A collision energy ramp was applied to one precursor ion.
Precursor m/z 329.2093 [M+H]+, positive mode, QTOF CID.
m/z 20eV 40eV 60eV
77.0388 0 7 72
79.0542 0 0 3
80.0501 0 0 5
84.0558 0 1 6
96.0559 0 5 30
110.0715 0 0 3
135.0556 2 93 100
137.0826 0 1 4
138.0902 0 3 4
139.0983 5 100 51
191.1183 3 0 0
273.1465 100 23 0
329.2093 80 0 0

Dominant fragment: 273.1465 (C13H17N6O+) at low energy, 135.0556 (C7H7N2O+) at high energy.
Deduce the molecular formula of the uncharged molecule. C17H24N6O. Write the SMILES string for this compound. Cc1nnc2n1CCN(C(=O)c1cc(C3CC3)nn1C(C)(C)C)C2. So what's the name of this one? 1-tert-butyl-3-cyclopropyl-5-{3-methyl-5H,6H,7H,8H-[1,2,4]triazolo[4,3-a]pyrazine-7-carbonyl}-1H-pyrazole.
